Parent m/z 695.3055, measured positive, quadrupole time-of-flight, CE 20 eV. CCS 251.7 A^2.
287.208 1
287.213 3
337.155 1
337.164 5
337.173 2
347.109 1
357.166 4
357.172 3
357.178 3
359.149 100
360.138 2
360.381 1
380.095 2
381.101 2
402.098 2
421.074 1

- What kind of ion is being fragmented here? [2M+Na]+
- Predicted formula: C19H20N4O2
- Identify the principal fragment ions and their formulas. 359.149 C19H20N4NaO2+
